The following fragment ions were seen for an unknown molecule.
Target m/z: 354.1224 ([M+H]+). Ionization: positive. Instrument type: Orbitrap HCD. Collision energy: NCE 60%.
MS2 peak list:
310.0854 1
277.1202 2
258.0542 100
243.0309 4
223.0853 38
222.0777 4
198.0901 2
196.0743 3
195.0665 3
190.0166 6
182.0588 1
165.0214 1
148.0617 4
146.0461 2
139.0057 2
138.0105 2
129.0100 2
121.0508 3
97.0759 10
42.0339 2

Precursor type [M+H]+; M(neutral) = 354.1224 - 1.0073 = 353.1151 Da.
Against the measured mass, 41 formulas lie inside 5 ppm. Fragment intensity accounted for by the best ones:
C12H21FN3O6P -0.2 ppm, 92%
C15H12FN9O +0.7 ppm, 95%
C17H16ClN7 -1.3 ppm, 99%
C12H13F2N9O2 -2.6 ppm, 94%
C13H17FN7O2P -4.0 ppm, 96%
Fragment-based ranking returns C17H16ClN7; error = -1.3 ppm, RDBE = 13.
Product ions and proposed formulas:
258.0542 C12H9ClN5+, loss of C5H8N2
243.0309 C11H6ClN5+, loss of C6H11N2
223.0853 C12H9N5+, loss of C5H8ClN2
222.0777 C12H8N5+, loss of C5H9ClN2
97.0759 C5H9N2+, loss of C12H8ClN5
Each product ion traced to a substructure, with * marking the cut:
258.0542 *c1nc(Nc2ccc(Cl)cc2)c2ncn(C)c2n1
243.0309 *c1nc(Nc2ccc(Cl)cc2)c2ncn(*)c2n1
223.0853 *c1ccc(Nc2nc(*)nc3c2ncn3C)cc1
222.0777 *c1ccc(Nc2nc(*)nc3c2ncn3C)cc1
In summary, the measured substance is Cc1cc(C)n(-c2nc(Nc3ccc(Cl)cc3)c3ncn(C)c3n2)n1, of composition C17H16ClN7.
